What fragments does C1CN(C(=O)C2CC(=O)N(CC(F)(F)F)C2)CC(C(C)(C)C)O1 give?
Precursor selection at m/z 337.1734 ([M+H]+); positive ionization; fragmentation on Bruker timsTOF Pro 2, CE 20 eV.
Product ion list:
74.060,0.07 = C3H8NO+
144.139,0.15 = C8H18NO+
237.085,0.11 = C9H12F3N2O2+
238.069,0.07 = C9H11F3NO3+
255.095,0.09 = C9H14F3N2O3+
267.096,0.74 = C10H14F3N2O3+
281.111,0.08 = C11H16F3N2O3+
337.174,1.00 = C15H24F3N2O3+
CCS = 177.6
